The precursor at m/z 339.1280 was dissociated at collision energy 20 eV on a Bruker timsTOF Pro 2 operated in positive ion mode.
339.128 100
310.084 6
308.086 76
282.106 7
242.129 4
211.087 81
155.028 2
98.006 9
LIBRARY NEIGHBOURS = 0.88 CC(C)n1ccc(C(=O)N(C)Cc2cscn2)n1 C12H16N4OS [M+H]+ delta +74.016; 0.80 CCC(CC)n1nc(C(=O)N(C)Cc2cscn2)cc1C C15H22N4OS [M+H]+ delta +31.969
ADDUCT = [M+H]+
FORMULA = C18H18N4OS
FRAGMENTS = 308.086 C17H14N3OS+; 242.129 C14H16N3O+; 211.087 C13H11N2O+; 98.006 C4H4NS+
SMILES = C1CC1c1cc(C(=O)N(C)Cc2cscn2)n(-c2ccccc2)n1
NAME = 3-cyclopropyl-N-methyl-1-phenyl-N-[(1,3-thiazol-4-yl)methyl]-1H-pyrazole-5-carboxamide
